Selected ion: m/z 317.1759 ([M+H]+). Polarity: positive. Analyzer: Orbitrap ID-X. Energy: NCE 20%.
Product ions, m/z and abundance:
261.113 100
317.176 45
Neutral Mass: 316.1688
Formula: C20H20N4
Fragments: 261.113 C16H13N4+
Groups: benzene ring; imidazole
Smiles: CCC(C)n1c(-c2ccc(C)cc2)nc2nc3ccccc3nc21
